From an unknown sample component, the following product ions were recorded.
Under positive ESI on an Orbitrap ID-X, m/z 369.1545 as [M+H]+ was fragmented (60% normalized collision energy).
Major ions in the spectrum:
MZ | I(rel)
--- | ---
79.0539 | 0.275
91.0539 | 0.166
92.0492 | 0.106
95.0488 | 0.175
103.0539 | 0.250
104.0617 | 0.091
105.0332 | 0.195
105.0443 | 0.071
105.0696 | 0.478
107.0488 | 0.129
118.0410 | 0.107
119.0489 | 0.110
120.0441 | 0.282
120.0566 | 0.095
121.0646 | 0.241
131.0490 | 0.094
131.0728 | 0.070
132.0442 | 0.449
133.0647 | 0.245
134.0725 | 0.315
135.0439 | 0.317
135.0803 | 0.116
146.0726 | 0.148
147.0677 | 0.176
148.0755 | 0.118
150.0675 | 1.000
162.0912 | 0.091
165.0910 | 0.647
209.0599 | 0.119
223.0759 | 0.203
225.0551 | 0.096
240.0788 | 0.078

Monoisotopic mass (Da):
368.1485
What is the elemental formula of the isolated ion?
C19H21N4O4+
Major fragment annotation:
165.0910 C10H13O2+, 150.0675 C9H10O2+, 135.0439 C8H7O2+, 134.0725 C9H10O+, 133.0647 C9H9O+, 105.0696 C8H9+, 103.0539 C8H7+, 79.0539 C6H7+
State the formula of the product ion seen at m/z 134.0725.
C9H10O+
Fragment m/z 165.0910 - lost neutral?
C9H8N4O2
What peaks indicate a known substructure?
121.0646 = methoxybenzyl
Provide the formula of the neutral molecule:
C19H20N4O4
Unsaturation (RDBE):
12
Which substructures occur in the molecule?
amide, methoxy, benzene ring
Output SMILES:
COc1ccc(CCNC(=O)Cn2nnc3ccccc3c2=O)cc1OC
